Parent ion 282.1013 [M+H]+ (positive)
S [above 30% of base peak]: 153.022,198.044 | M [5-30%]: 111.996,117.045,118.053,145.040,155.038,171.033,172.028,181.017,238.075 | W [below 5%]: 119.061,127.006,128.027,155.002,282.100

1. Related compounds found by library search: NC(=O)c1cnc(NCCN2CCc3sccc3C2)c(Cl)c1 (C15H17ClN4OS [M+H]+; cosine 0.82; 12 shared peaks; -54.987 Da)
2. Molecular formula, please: C13H16ClN3O2
3. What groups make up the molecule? amide; pyridine; morpholine; aryl chloride
4. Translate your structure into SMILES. NC(=O)c1cnc(N2CCOC3CCCC32)c(Cl)c1
5. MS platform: Bruker timsTOF Pro 2
6. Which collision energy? 40 eV
7. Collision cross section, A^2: 162.3
